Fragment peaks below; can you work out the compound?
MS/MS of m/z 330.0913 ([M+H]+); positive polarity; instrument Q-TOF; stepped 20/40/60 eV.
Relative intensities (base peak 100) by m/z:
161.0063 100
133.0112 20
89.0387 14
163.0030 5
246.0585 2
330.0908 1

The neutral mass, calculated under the [M+H]+ assumption, is 330.0913 - 1.0073 = 329.0840 Da.
70 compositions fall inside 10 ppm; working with C16H15N3O3S (+1.9 ppm; RDBE 11).
Fragment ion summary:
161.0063 C9H5OS+, loss of C7H11N3O2
133.0112 C8H5S+, loss of C8H11N3O3
Q: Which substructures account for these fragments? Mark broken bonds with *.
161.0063 *C(=O)c1cc2ccccc2s1
133.0112 *c1cc2ccccc2s1
With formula C16H15N3O3S, the structure that explains the spectrum is Cc1nnc(C2COCCN2C(=O)c2cc3ccccc3s2)o1.
